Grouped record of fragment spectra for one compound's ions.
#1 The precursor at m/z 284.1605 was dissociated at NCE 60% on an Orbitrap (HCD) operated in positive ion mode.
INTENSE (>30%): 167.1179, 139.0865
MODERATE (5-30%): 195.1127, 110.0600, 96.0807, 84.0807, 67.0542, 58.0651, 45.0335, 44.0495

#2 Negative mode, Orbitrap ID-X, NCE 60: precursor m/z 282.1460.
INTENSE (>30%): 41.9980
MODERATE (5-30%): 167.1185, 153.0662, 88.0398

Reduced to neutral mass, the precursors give 283.1532 from 284.1605 as [M+H]+; 283.1533 from 282.1460 as [M-H]-.
Formula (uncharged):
C13H21N3O4
What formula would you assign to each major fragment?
from the [M+H]+ precursor, 167.1179 C9H15N2O+; 139.0865 C7H11N2O+; 110.0600 C6H8NO+; 96.0807 C6H10N+; 67.0542 C5H7+
2D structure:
COCC(=O)NCCCN1C(=O)NC2(CCCC2)C1=O
